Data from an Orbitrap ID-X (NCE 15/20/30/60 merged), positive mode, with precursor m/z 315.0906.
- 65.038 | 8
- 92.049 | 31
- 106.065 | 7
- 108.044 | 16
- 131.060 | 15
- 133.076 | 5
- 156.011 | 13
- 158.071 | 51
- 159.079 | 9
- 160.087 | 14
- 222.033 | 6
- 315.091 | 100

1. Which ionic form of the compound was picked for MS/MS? [M+H]+
2. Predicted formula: C15H14N4O2S
3. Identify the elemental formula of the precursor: C15H15N4O2S+
4. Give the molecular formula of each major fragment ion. 160.087 C9H10N3+, 158.071 C9H8N3+, 92.049 C6H6N+
5. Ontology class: Azoles / Pyrazoles
6. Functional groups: aniline nitrogen; sulfonamide; benzene ring; pyrazole
7. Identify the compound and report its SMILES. Nc1ccc(S(=O)(=O)Nc2ccnn2-c2ccccc2)cc1
8. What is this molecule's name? sulfaphenazole
